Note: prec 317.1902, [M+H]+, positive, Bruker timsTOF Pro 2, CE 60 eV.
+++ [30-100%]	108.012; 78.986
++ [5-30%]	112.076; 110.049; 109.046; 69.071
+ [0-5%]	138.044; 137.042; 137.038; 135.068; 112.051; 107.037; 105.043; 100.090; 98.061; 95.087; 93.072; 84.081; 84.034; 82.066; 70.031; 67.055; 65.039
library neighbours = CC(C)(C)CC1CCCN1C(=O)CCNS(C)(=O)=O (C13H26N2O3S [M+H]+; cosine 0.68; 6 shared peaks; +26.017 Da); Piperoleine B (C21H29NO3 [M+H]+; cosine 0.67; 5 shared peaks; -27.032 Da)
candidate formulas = C15H25F5O (+1.2 ppm), C15H28N2O3S (+2.7 ppm), C20H25FO2 (-3.0 ppm), C12H26F2N2O5 (+6.2 ppm), C8H25FN8O2S (+7.6 ppm); 21 CHNOPSFCl formulas within 10 ppm
formula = C15H28N2O3S
fragments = 108.012 C2H6NO2S+, 78.986 CH3O2S+, 69.071 C5H9+
smiles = CCC1CCC(N(C(=O)CCNS(C)(=O)=O)C2CC2)CC1
